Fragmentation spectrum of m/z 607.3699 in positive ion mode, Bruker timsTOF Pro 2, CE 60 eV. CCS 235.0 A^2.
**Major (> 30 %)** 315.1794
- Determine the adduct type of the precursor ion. [2M+Na]+
- Which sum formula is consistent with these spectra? C15H24N4O2
- Fragment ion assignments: 315.1794 C15H24N4NaO2+
